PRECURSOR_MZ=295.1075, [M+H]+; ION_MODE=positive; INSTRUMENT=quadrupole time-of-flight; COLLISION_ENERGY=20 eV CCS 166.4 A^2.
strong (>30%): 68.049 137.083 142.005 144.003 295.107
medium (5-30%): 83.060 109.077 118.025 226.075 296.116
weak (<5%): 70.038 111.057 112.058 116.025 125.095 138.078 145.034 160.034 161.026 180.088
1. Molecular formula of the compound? C12H15ClN6O
2. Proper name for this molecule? 4-chloro-1-methyl-N-[(3R,4S)-4-(1H-1,2,3-triazol-1-yl)pyrrolidin-3-yl]-1H-pyrrole-2-carboxamide
3. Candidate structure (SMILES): Cn1cc(Cl)cc1C(=O)NC1CNCC1n1ccnn1
